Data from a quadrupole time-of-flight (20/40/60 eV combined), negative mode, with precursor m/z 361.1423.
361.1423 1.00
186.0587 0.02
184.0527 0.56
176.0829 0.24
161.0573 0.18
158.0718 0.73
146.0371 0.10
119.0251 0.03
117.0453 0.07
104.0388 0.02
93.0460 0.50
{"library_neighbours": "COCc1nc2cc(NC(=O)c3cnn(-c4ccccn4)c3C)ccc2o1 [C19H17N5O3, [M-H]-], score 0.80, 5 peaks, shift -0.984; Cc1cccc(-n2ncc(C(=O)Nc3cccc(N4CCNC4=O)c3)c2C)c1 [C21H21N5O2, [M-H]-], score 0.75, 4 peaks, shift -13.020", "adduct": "[M-H]-", "formula": "C19H18N6O2", "fragments": "184.0527 C10H6N3O-, 176.0829 C9H10N3O-, 158.0718 C9H8N3-, 117.0453 C7H5N2-, 93.0460 C5H5N2-", "smiles": "Cc1c(C(=O)Nc2ccc3oc(N(C)C)nc3c2)cnn1-c1ccccn1"}
